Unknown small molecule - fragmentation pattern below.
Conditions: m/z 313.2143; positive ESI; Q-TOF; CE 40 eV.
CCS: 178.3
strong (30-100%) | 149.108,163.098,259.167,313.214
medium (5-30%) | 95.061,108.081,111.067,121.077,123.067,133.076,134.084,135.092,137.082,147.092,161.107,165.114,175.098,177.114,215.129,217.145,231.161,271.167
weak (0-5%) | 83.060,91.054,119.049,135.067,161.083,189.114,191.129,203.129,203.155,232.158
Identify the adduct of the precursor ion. [M+H]+
So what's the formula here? C17H24N6
Which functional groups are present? piperidine; pyrazole; pyrimidine
Report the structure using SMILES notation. Cn1nccc1C1CCCN(c2cc(NCC3CC3)ncn2)C1
